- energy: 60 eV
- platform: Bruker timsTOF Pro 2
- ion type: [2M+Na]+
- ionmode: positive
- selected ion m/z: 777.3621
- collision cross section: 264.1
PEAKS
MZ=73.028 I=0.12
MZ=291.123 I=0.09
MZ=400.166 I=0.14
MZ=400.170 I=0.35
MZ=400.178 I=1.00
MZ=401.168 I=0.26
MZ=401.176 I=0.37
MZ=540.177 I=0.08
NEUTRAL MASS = 377.1852
FORMULA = C21H23N5O2
PRECURSOR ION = C42H46N10NaO4+
SMILES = Cc1ccc(CN2CCOCC2)cc1NC(=O)c1cc(-n2cccn2)ccn1
